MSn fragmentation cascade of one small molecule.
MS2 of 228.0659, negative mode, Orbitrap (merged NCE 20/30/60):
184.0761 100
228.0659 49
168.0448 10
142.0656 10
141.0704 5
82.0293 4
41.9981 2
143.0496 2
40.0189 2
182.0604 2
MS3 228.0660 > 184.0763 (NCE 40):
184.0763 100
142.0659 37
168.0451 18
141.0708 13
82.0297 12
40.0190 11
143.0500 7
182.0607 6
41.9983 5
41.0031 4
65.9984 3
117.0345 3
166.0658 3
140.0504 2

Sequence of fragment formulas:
C13H10NO3- -(CO2)-> C12H10NO-
Adduct: [M-H]-
Formula: C13H11NO3
Smiles: Cc1[nH]c(=O)c(C(=O)O)cc1-c1ccccc1
